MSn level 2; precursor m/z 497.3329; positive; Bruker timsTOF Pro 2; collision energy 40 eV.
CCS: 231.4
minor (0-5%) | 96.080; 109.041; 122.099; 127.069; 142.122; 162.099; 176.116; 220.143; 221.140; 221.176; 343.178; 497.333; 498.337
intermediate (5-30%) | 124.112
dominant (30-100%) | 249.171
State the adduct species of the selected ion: [2M+H]+
What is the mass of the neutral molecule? 248.1637
Empirical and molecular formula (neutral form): C13H20N4O
What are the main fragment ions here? 249.171 C13H21N4O+, 124.112 C8H14N+
Groups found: amide; tertiary amine; piperidine; pyrazole
Structure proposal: Cn1ccc(C(=O)NC2(C)CN3CCC2CC3)n1
